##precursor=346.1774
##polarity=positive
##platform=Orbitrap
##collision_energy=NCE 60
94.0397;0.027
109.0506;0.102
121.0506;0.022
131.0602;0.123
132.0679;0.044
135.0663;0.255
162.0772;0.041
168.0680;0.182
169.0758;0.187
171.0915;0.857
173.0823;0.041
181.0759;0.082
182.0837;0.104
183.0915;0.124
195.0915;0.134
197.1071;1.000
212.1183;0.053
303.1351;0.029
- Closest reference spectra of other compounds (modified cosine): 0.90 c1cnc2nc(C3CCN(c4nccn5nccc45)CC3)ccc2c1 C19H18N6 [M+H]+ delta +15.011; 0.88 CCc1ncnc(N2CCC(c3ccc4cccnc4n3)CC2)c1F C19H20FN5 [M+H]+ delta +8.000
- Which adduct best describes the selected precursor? [M+H]+
- Formulas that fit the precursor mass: C19H19N7 (-0.2 ppm), C15H24FN3O5 (+0.4 ppm), C11H29ClN5O3P (+1.4 ppm), C11H23N9O2S (+1.7 ppm), C16H25F2N3OS (+4.3 ppm); 25 CHNOPSFCl formulas within 5 ppm
- Identify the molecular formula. C19H19N7
- Fragment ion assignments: 197.1071 C13H13N2+, 195.0915 C13H11N2+, 183.0915 C12H11N2+, 171.0915 C11H11N2+, 169.0758 C11H9N2+, 168.0680 C11H8N2+, 135.0663 C6H7N4+, 131.0602 C8H7N2+
- Candidate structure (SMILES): c1cnc(N2CCC(c3ccc4cccnc4n3)CC2)c2nnc(C)n12
